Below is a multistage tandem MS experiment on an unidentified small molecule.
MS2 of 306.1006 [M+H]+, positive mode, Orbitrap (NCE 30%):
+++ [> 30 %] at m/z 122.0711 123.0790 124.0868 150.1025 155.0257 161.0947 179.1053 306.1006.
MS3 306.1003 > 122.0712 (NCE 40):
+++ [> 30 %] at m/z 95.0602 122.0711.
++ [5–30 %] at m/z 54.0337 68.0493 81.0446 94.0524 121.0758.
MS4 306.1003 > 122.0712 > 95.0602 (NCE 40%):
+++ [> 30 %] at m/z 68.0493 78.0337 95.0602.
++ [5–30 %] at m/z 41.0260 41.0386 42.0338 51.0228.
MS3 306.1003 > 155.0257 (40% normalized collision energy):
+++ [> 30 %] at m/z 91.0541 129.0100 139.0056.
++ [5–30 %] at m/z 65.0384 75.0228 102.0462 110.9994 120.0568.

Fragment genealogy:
C15H17ClN3O2+ -(C9H9ClO2)-> C6H8N3+ -(CHN)-> C5H7N2+
C15H17ClN3O2+ -(C7H9N3O)-> C8H8ClO+
1. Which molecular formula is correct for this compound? C15H16ClN3O2
2. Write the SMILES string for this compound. Cc1cc(CNC(=O)C(C)Oc2cccc(Cl)c2)ncn1
